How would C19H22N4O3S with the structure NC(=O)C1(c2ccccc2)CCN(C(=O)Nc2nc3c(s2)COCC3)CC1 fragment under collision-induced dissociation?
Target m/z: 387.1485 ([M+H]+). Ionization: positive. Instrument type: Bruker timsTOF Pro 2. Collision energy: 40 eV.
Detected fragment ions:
[
153.012|28 C6H5N2OS+
160.113|72 C11H14N+
183.023|100
185.018|6
188.107|16 C12H14NO+
205.133|10 C12H17N2O+
]
